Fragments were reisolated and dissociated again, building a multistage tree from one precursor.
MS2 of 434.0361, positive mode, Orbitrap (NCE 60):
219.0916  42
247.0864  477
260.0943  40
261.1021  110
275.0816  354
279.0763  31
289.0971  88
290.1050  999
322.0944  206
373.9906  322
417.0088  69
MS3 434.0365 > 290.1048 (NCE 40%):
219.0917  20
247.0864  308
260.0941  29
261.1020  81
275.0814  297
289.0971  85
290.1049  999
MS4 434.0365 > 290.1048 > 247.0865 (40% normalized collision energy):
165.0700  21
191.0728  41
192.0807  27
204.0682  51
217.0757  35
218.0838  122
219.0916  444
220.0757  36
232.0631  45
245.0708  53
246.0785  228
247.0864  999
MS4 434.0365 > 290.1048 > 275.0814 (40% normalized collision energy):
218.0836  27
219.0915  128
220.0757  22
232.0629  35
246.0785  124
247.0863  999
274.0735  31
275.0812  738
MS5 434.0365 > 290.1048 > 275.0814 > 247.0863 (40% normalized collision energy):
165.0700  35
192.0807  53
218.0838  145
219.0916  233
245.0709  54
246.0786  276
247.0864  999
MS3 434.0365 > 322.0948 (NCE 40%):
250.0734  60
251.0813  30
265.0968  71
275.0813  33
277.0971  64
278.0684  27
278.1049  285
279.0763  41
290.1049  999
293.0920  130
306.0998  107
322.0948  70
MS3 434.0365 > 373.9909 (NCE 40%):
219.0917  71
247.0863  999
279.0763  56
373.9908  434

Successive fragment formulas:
C18H17IN3O2+ -(H3IN)-> C18H14N2O2+ -(C2H3O)-> C16H11N2O+
C18H17IN3O2+ -(H3IN)-> C18H14N2O2+ -(CH3)-> C17H11N2O2+ -(CO)-> C16H11N2O+
C18H17IN3O2+ -(C2H6NO)-> C16H11IN2O+
Adduct	[M+H]+
Formula	C18H16IN3O2
Smiles	COc1cccc(Nc2c(C(N)=O)cnc3c(C)cc(I)cc23)c1
